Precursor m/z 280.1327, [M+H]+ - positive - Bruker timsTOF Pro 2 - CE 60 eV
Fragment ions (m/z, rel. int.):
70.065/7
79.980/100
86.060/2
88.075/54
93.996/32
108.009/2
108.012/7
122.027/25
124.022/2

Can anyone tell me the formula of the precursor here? C10H22N3O4S+. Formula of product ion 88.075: C4H10NO+. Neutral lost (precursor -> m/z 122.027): C7H14N2O2. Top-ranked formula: C10H21N3O4S. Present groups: amide, sulfonamide, morpholine. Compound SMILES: CCNC(=O)CN(CC)S(=O)(=O)N1CCOCC1.
